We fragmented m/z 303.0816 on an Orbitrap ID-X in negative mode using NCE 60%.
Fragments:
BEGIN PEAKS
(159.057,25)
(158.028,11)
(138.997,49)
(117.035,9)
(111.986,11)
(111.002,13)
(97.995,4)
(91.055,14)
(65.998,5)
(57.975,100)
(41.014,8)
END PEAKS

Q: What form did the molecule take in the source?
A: [M-H]-
Q: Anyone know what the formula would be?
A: C15H16N2O3S
Q: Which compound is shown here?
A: ethyl 2-[2-(2-phenylacetamido)-1,3-thiazol-4-yl]acetate
Q: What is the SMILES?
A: CCOC(=O)Cc1csc(NC(=O)Cc2ccccc2)n1
